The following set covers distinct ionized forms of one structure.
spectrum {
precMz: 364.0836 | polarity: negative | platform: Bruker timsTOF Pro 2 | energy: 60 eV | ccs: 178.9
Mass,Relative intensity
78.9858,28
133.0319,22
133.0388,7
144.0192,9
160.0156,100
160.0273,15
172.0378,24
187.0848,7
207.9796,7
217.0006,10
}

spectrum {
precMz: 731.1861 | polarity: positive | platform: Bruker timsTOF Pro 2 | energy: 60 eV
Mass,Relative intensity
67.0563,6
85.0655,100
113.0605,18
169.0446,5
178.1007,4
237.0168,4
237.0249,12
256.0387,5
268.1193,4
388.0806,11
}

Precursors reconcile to 365.0909 from 364.0836 as [M-H]-; 365.0894 from 731.1861 as [2M+H]+.
Which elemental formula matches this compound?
C15H18F3NO4S
Fragmentation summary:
from the [2M+H]+ precursor, 113.0605 C6H9O2+; 85.0655 C5H9O+
Top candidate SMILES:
c1(S(C)(=O)=O)cc(CNC(=O)C2CCOCC2)cc(C(F)(F)F)c1
